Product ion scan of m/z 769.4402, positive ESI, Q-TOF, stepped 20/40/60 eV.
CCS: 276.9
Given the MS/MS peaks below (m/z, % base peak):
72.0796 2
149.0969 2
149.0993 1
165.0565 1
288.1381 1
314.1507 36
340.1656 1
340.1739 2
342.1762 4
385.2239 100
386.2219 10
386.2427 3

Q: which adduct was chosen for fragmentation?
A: [2M+H]+
Q: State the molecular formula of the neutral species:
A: C21H28N4O3
Q: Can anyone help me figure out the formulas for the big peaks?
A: 385.2239 C21H29N4O3+; 314.1507 C17H20N3O3+
Q: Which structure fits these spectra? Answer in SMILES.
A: c1(OC)ccc(C(=O)NCc2ccnc(N3CCN(CC)CC3)c2)c(OC)c1
